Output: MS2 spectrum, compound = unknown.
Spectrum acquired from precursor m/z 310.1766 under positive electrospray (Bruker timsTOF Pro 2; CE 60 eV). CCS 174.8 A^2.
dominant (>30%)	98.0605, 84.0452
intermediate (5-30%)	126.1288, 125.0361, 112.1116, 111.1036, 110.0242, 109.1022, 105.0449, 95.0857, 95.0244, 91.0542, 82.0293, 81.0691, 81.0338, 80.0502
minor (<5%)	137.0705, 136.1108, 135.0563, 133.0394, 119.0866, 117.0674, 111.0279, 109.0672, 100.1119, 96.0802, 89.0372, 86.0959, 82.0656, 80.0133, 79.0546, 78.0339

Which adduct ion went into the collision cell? [M+H]+. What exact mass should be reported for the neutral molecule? 309.1689. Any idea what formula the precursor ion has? C15H24N3O4+. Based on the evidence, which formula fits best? C15H23N3O4. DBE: 6. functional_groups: amide; lactam; methoxy. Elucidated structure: COCc1nocc1C(=O)NC1CCC(=O)NC1C(C)(C)C.
